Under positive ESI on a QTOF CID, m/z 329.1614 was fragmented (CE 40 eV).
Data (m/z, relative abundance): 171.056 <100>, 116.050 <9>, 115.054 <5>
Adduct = [M+H]+
Candidate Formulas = C17H20N4O3 (+1.8 ppm), C9H25ClN8OS (-5.9 ppm), C10H17FN10O2 (+6.5 ppm); 45 CHNOPSFCl formulas within 10 ppm
Formula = C17H20N4O3
Rdbe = 10
Smiles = CCOC(=O)N1CCN(C(=O)c2cc(-c3ccccc3)[nH]n2)CC1
